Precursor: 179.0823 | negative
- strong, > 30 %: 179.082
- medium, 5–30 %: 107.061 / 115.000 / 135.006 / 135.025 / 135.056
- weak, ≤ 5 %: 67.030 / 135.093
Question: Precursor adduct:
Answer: [M-H]-
Question: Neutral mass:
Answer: 180.0899
Question: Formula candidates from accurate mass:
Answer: C9H12N2O2 (-1.7 ppm), C4H13ClN6 (+3.1 ppm)
Question: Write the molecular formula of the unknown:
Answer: C9H12N2O2
Question: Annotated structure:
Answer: n1(C(C)C(=O)O)ccc(C2CC2)n1
Question: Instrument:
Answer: Orbitrap ID-X
Question: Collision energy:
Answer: NCE 20
